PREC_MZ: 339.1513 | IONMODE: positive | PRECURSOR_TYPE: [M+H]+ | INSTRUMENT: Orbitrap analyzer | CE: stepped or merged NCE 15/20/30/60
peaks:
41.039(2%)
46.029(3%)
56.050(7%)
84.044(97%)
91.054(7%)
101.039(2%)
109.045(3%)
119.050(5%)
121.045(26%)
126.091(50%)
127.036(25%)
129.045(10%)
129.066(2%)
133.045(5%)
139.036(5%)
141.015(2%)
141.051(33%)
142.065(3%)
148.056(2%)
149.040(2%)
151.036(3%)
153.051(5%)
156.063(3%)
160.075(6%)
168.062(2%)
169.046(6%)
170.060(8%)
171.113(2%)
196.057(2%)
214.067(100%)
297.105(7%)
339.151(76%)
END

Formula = C17H20F2N2O3
Smiles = CC(C)N1C(=O)CCC1C(=O)NC1(c2c(F)cccc2F)COC1
